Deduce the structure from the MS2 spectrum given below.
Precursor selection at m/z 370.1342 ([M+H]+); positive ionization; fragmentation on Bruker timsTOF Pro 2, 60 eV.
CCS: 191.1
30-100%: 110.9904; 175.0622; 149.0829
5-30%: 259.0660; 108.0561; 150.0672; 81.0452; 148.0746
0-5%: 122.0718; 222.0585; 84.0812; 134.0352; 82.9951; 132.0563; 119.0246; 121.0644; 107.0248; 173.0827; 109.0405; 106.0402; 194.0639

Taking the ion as [M+H]+, the neutral mass is 370.1342 - 1.0073 = 369.1269 Da.
Elemental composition C18H19N5O2S (+2.6 ppm, RDBE 12), picked from 94 formulas within 10 ppm.
The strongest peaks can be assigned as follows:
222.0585 C11H12NO2S+, loss of C7H8N4
175.0622 C8H7N4O+, loss of C10H13NOS
149.0829 C7H9N4+, loss of C11H11NO2S
110.9904 C5H3OS+, loss of C13H17N5O
ID: c1(NC(=O)C2CCCCN2C(=O)c2cccs2)ccc2nc(C)nn2c1  FORMULA: C18H19N5O2S
